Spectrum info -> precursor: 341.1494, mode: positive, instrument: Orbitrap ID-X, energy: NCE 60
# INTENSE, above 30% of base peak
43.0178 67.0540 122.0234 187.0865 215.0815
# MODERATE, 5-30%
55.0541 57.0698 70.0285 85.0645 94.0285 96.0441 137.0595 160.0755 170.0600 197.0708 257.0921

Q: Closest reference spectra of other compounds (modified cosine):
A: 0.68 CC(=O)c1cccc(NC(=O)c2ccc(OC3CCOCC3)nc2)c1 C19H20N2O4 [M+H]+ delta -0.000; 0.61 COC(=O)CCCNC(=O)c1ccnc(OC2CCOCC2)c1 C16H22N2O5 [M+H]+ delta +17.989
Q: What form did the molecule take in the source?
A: [M+H]+
Q: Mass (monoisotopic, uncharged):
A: 340.1423
Q: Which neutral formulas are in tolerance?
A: C19H20N2O4 (-0.5 ppm), C7H20F4N8OS (+1.3 ppm), C19H26ClFS (-1.9 ppm), C14H21ClN6O2 (+2.0 ppm); 30 CHNOPSFCl formulas within 5 ppm
Q: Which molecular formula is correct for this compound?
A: C19H20N2O4
Q: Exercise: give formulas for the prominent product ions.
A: 257.0921 C14H13N2O3+; 215.0815 C12H11N2O2+; 187.0865 C11H11N2O+; 122.0234 C6H4NO2+; 94.0285 C5H4NO+; 67.0540 C5H7+; 57.0698 C4H9+; 43.0178 C2H3O+
Q: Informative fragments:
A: 57.0698 = butyl cation
Q: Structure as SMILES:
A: CC(=O)c1ccc(NC(=O)c2ccnc(OC3CCOCC3)c2)cc1
